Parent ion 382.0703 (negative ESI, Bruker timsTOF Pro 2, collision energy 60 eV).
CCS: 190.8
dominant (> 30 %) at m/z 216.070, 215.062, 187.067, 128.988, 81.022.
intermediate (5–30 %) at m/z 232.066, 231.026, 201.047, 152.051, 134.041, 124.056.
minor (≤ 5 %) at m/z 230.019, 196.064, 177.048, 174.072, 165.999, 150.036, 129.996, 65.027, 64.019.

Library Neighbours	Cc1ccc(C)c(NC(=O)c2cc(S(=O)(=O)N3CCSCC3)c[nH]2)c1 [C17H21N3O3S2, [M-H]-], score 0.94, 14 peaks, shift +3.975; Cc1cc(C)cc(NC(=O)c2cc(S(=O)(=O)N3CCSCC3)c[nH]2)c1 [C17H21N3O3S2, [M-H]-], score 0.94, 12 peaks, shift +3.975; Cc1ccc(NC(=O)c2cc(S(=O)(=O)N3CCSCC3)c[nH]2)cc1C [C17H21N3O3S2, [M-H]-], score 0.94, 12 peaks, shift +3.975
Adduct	[M-H]-
Neutral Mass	383.0774
Formula	C16H18FN3O3S2
Fragments	215.062 C12H8FN2O-; 201.047 C11H6FN2O-; 187.067 C11H8FN2-; 152.051 C8H7FNO-; 134.041 C8H5FN-; 128.988 C4H3NO2S-; 124.056 C7H7FN-
Smiles	Cc1ccc(F)cc1NC(=O)c1cc(S(=O)(=O)N2CCSCC2)c[nH]1
